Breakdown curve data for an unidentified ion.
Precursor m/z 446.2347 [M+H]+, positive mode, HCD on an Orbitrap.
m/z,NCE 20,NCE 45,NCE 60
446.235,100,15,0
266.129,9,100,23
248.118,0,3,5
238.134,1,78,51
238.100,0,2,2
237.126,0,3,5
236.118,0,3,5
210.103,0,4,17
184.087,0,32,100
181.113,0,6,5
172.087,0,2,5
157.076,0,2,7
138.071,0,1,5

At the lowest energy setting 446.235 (C26H29FN5O+) is the base peak; at the highest, 184.087 (C11H10N3+) is.
Q: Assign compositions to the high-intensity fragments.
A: 266.129 C16H16N3O+, 238.134 C15H16N3+, 210.103 C13H12N3+, 184.087 C11H10N3+
Q: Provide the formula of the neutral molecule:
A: C26H28FN5O
Q: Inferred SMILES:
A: O=C(C1CCN(c2ccc(-c3ccccc3)nn2)CC1)N1CCN(c2ccccc2F)CC1
